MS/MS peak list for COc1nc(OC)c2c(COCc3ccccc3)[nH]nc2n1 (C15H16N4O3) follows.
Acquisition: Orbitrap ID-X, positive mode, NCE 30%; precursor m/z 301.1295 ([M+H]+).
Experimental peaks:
193.072; 100 = C8H9N4O2+ | 165.066; 36 | 301.129; 16 = C15H17N4O3+ | 91.054; 11 = C7H7+ | 80.049; 3 | 133.040; 2 | 105.070; 2 = C8H9+
